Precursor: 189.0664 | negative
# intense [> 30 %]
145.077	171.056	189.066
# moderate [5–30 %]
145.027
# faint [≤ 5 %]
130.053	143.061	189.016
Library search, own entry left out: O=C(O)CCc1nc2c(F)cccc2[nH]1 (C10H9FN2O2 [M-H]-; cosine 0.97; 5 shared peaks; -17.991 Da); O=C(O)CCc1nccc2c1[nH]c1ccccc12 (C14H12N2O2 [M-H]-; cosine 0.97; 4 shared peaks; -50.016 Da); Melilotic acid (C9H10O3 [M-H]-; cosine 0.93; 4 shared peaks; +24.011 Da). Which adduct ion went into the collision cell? [M-H]-. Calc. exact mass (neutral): 190.0742. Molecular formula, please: C10H10N2O2. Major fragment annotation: 171.056 C10H7N2O-, 145.077 C9H9N2-, 143.061 C9H7N2-. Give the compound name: Procodazole. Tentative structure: O=C(O)CCc1nc2ccccc2[nH]1. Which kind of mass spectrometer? Orbitrap ID-X. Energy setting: NCE 20.
